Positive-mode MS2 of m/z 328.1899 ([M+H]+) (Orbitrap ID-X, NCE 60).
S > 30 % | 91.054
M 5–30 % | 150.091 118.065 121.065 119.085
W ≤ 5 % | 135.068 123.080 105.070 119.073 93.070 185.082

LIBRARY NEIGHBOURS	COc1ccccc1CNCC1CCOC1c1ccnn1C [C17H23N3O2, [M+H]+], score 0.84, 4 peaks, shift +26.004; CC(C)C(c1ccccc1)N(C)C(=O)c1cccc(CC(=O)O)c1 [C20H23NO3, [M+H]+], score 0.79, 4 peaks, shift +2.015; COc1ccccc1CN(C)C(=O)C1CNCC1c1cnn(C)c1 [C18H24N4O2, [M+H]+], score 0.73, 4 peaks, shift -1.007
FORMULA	C20H25NO3
GROUPS	amide; methoxy; benzene ring
SMILES	CCC(C(=O)NCC(OC)c1ccccc1OC)c1ccccc1
